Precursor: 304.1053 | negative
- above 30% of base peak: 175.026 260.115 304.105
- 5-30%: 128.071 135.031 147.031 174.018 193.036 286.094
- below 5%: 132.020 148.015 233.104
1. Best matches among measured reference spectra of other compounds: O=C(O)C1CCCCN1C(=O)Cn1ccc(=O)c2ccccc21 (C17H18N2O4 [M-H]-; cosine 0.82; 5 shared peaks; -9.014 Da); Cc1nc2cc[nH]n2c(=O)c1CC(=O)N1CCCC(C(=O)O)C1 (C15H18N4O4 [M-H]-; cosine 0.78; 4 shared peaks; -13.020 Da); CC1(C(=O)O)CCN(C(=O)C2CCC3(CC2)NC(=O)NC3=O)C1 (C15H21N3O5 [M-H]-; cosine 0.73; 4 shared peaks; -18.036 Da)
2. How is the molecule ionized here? [M-H]-
3. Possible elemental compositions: C13H15N5O4 (+0.6 ppm), C7H21Cl2N7O2 (-2.6 ppm), C8H16ClN9O2 (+3.4 ppm), C10H21F2NO5S (+5.7 ppm); 35 CHNOPSFCl formulas within 10 ppm
4. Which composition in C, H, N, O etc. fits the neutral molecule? C13H15N5O4
5. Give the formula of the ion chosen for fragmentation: C13H14N5O4-
6. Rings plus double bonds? 9
7. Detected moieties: carboxylic acid, amide, pyrrolidine, pyrazole, pyrimidine
8. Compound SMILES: CC1CCC(C(=O)O)N1C(=O)Cn1[nH]cc2c(=O)ncnc1-2
9. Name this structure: rac-(2R,5R)-5-methyl-1-(2-{4-oxo-1H,2H,4H-pyrazolo[3,4-d]pyrimidin-1-yl}acetyl)pyrrolidine-2-carboxylic acid
10. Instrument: Bruker timsTOF Pro 2
11. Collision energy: 20 eV
12. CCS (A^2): 166.2
